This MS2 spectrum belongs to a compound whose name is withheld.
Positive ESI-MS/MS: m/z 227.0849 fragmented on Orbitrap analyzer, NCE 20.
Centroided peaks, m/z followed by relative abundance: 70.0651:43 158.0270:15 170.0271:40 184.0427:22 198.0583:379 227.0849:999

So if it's [M+H]+, the molecule itself is 227.0849 - 1.0073 = 226.0776 Da.
Tolerance 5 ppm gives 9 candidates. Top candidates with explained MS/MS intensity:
C10H14N2O2S +0.1 ppm, 100%
C8H8F2N6 -1.0 ppm, 100%
C5H15ClN6S +3.9 ppm, 9%
Coverage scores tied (C10H14N2O2S, C8H8F2N6); formula set to C10H14N2O2S (+0.1 ppm, RDBE 5).
My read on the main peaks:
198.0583 C9H12NO2S+, loss of CH3N
170.0271 C7H8NO2S+, loss of C3H7N
70.0651 C4H8N+, loss of C6H7NO2S
Our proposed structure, Cc1nc(C2CCCNC2)sc1C(=O)O, matches the formula C10H14N2O2S.
